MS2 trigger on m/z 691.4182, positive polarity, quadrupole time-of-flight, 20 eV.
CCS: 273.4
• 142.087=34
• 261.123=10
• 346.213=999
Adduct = [2M+H]+
Formula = C19H27N3O3
Fragments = 346.213 C19H28N3O3+; 142.087 C7H12NO2+
Smiles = C1CCC(NC(=O)c2ccc(NC(=O)CCCC(=O)NCC)cc2)C1
